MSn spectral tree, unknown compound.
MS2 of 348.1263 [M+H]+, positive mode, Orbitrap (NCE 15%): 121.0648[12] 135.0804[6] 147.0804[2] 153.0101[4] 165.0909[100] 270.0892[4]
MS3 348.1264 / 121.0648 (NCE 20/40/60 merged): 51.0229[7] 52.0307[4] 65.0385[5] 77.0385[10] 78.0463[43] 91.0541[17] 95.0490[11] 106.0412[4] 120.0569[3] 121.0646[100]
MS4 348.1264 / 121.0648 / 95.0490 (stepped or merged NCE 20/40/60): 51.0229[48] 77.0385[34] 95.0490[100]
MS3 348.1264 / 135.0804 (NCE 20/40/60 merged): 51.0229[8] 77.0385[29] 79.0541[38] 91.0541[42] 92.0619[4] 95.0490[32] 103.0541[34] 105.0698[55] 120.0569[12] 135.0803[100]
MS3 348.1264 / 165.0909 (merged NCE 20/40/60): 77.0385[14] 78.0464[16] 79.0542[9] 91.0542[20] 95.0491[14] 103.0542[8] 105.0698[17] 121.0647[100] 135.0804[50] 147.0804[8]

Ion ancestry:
C18H22NO4S+, minus C10H13NO3S gives C8H9O+, minus C2H2 gives C6H7O+
C18H22NO4S+, minus C9H11NO3S gives C9H11O+
C18H22NO4S+, minus C8H9NO2S gives C10H13O2+
FORMULA	C18H21NO4S
SMILES	COc1ccc(C(CCO)NC(=O)c2cc3c(s2)CCOC3)cc1
